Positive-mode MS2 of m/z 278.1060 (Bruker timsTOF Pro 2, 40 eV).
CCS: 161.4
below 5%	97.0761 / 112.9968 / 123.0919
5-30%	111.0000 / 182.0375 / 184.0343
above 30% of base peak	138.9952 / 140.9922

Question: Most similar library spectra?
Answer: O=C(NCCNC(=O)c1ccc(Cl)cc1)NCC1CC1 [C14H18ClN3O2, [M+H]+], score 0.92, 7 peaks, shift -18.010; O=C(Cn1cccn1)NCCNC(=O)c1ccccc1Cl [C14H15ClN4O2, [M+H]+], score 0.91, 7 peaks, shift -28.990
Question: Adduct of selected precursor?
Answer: [M+H]+
Question: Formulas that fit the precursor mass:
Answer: C10H17FN3O3P (-1.6 ppm), C14H16ClN3O (+1.9 ppm), C6H14F3N5O4 (-3.8 ppm), C8H17F2NO7 (+5.1 ppm), C10H20N3O2PS (-9.6 ppm); 26 CHNOPSFCl formulas within 10 ppm
Question: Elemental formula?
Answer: C14H16ClN3O
Question: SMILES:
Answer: Cc1cc(C)n(CCNC(=O)c2ccccc2Cl)n1
